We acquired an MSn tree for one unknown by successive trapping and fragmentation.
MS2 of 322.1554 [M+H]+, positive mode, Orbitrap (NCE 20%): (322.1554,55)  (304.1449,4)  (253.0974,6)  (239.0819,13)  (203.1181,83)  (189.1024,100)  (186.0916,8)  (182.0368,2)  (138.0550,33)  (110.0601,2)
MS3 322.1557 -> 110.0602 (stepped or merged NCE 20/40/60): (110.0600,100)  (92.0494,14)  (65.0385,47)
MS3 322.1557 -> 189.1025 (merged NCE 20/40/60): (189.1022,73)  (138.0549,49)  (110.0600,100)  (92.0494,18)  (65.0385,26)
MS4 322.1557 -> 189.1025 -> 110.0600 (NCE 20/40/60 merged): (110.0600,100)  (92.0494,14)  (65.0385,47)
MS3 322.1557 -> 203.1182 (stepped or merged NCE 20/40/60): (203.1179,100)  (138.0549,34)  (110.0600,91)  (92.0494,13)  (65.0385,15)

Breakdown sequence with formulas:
C19H20N3O2+ -(C13H12N2O)-> C6H8NO+
C19H20N3O2+ -(C8H7NO)-> C11H13N2O+ -(C5H5N)-> C6H8NO+
C19H20N3O2+ -(C7H5NO)-> C12H15N2O+
formula: C19H19N3O2
smiles: Cc1ccc(C(=O)N2CCCCC2c2nc3ccccc3o2)nc1
